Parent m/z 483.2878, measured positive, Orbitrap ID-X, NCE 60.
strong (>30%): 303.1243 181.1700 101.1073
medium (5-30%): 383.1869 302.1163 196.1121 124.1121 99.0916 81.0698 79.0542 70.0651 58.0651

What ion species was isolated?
[M+H]+
State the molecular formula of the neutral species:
C29H34N6O
SMILES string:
c12c(-c3ccc(Oc4ccccc4)cc3)cn(C3CCC(N4CCN(C)CC4)CC3)c1ncnc2N
